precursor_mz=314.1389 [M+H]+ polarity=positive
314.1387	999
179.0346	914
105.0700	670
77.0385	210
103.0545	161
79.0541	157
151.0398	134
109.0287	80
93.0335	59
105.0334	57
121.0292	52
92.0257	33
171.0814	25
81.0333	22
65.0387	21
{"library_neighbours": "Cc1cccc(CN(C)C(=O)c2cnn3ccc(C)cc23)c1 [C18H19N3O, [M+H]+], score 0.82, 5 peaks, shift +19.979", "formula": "C18H19NO4", "diagnostic_ions": "105.0334 = benzoyl, 77.0385 = phenyl", "groups": "carboxylic acid, amide, benzene ring", "smiles": "C(Oc1cccc(C(=O)N(C)CCc2ccccc2)c1)C(=O)O", "instrument": "Bruker timsTOF Pro 2", "collision_energy": "stepped 20/40/60 eV", "ccs": "169.7"}
